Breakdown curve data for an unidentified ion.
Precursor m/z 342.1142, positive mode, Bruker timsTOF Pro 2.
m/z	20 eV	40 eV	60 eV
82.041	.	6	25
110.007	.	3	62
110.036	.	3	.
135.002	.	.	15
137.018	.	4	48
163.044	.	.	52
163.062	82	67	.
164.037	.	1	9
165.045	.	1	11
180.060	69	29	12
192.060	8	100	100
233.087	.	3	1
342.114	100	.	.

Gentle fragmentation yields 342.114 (C15H16N7OS+) as the main ion, while stronger fragmentation makes 192.060 (C9H10N3S+) the main ion.
{"adduct": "[M+H]+", "formula": "C15H15N7OS", "smiles": "CCc1nc(NCCc2nnc3c(=O)[nH]ccn23)c2ccsc2n1"}
